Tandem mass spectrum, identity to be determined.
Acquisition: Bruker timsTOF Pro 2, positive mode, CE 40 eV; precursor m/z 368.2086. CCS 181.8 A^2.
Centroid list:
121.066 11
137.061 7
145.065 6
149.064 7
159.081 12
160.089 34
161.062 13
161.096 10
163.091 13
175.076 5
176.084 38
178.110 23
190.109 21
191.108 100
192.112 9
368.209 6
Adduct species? [M+H]+. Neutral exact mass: 367.2008. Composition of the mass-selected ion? C20H26N5O2+. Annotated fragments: 191.108 C12H15O2+; 190.109 C9H12N5+; 178.110 C8H12N5+. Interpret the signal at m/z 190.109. C9H12N5+. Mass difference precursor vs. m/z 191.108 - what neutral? C8H11N5. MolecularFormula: C20H25N5O2. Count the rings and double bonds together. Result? 11. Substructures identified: methoxy, aniline nitrogen, benzene ring, pyrimidine. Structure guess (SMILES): C1(Cc2cc(OC)cc(OC)c2)CN(c2cc(CCC)nc3ncnn23)C1.
